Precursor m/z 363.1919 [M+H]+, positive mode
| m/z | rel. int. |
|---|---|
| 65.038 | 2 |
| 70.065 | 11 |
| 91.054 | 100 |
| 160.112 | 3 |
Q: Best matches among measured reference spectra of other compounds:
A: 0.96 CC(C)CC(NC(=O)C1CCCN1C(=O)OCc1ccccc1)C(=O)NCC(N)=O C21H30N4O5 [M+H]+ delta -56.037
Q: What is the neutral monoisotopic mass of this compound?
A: 362.1842
Q: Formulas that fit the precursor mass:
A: C19H26N2O5 (+1.2 ppm), C17H28F2N2O2S (+1.8 ppm), C18H31ClO5 (-3.8 ppm), C12H29ClF2N6S (+4.2 ppm); 29 CHNOPSFCl formulas within 5 ppm
Q: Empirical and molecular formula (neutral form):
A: C19H26N2O5
Q: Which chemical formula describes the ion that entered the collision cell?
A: C19H27N2O5+
Q: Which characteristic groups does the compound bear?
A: carboxylic acid, amide, carbamate, benzene ring, pyrrolidine
Q: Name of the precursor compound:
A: Prolylleucine
Q: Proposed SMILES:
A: c1cccc(COC(=O)N2CCCC2C(=O)NC(CC(C)C)C(=O)O)c1
Q: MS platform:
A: Orbitrap ID-X
Q: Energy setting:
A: NCE 60
